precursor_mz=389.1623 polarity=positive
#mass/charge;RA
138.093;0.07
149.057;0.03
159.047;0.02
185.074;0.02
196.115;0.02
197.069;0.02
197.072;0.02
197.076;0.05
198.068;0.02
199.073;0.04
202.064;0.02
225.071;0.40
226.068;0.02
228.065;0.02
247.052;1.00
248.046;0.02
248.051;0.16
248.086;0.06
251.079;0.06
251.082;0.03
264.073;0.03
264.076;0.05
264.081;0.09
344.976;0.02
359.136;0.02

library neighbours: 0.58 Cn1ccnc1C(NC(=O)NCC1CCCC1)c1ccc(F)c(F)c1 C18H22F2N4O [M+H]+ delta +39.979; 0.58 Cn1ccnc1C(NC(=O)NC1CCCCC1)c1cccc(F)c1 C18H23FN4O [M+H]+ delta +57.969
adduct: [M+Na]+
neutral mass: 366.1726
formula: C17H26N4O3S
fragments: 247.052 C10H12N2NaO2S+, 197.076 C9H13N2OS+
smiles: C1CCCCC1NC(=O)NC(=O)C(C)Sc1nc(O)cc(CCC)n1
name: 1-cyclohexyl-3-{2-[(4-hydroxy-6-propylpyrimidin-2-yl)sulfanyl]propanoyl}urea
instrument: Bruker timsTOF Pro 2
collision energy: 40 eV
ccs: 202.7
